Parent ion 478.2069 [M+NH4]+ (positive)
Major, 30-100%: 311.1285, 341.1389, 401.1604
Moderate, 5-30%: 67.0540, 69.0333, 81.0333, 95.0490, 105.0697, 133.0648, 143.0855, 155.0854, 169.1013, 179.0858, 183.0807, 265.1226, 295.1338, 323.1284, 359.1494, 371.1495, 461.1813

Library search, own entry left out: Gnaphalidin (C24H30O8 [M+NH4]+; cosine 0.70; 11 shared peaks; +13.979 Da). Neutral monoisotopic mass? 460.1733. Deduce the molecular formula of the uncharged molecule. C24H28O9. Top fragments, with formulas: 461.1813 C24H29O9+; 401.1604 C22H25O7+; 371.1495 C21H23O6+; 359.1494 C20H23O6+; 341.1389 C20H21O5+; 311.1285 C19H19O4+; 95.0490 C6H7O+; 81.0333 C5H5O+. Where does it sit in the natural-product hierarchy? Terpenoids / Diterpenoids. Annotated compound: Teucryeminone. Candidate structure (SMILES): CC(=O)OCC12C(=O)CC(C)C3(CC(c4ccoc4)OC3=O)C1CCC(OC(C)=O)C21CO1. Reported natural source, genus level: Teucrium. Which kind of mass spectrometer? Orbitrap ID-X. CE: NCE 15/20/60 merged.
